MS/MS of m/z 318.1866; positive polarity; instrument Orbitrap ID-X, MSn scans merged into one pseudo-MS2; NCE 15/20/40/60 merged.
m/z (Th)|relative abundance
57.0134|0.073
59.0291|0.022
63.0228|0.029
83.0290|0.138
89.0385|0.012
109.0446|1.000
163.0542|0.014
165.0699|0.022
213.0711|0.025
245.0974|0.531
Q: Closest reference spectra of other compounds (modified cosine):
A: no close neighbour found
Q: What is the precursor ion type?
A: [M+H]+
Q: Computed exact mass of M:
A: 317.1791
Q: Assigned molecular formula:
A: C19H24FNO2
Q: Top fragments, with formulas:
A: 245.0974 C15H14FO2+; 109.0446 C7H6F+
Q: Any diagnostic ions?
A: 109.0446 = fluorobenzyl
Q: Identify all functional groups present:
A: methoxy, secondary amine, benzene ring, aryl fluoride
Q: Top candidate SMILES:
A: COc1cc(CNC(C)(C)C)ccc1OCc1ccccc1F
